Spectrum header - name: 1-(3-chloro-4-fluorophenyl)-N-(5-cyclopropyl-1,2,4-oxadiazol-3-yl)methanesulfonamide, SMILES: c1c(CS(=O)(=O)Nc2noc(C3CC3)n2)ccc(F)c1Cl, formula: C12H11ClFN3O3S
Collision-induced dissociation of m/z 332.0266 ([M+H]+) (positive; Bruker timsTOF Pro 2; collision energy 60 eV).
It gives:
83.0300/0.038 107.0297/0.262(C7H4F+) 108.0369/0.153(C7H5F+) 116.9907/0.107 143.0067/1.000 158.0178/0.021
Ion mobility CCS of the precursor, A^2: 161.0
